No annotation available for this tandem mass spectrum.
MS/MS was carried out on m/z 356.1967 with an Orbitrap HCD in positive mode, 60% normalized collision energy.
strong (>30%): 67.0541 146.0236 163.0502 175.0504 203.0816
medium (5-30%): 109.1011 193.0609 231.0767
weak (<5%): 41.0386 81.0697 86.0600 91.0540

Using [M+H]+, the arithmetic 356.1967 - 1.0073 gives 355.1894 Da for M.
Searched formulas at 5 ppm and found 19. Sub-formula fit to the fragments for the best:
C20H25N3O3 -0.5 ppm, 100%
C10H23F2N9O3 +0.7 ppm, 50%
C15H26ClN7O +1.9 ppm, 63%
C14H26N7O2P +2.4 ppm, 93%
C13H22FN9O2 +3.9 ppm, 93%
Selected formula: C20H25N3O3 (error -0.5 ppm, RDBE 10).
Taking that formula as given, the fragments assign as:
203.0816 C11H11N2O2+, loss of C9H15NO
175.0504 C9H7N2O2+, loss of C11H19NO
163.0502 C8H7N2O2+, loss of C12H19NO
146.0236 C8H4NO2+, loss of C12H22N2O
67.0541 C5H7+, loss of C15H19N3O3
Conclusion: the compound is O=C(CCCn1c(=O)[nH]c2ccccc2c1=O)NCCC1=CCCCC1, formula C20H25N3O3.
